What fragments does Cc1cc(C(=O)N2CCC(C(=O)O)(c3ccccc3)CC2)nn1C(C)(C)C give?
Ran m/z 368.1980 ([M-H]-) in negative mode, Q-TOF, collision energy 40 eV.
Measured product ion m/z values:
```
Ion at 81.0456, int. 19 [C4H5N2-]
Ion at 121.0768, int. 40 [C7H9N2-]
Ion at 137.1088, int. 100 [C8H13N2-]
Ion at 194.1284, int. 14 [C10H16N3O-]
Ion at 206.1287, int. 38 [C11H16N3O-]
Ion at 266.1286, int. 50 [C16H16N3O-]
Ion at 322.1917, int. 20 [C20H24N3O-]
Ion at 324.2062, int. 24 [C20H26N3O-]
```
